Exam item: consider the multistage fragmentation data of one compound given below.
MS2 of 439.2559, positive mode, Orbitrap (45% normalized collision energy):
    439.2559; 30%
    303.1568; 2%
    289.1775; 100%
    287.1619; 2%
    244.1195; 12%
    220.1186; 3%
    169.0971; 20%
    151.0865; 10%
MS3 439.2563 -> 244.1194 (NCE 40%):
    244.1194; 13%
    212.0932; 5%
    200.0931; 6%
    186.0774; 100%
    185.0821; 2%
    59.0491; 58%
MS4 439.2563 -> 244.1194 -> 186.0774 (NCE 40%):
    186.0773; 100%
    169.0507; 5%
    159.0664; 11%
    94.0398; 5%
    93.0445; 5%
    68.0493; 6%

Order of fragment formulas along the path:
C22H31N8O2+ -(C10H17N3O)-> C12H14N5O+ -(C3H6O)-> C9H8N5+
Q: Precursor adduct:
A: [M+H]+
Q: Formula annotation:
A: C22H30N8O2
Q: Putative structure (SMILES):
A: COCCn1cnc2c(N3CC4CN(C(=O)c5cc(C(C)(C)C)[nH]n5)CC4C3)ncnc21
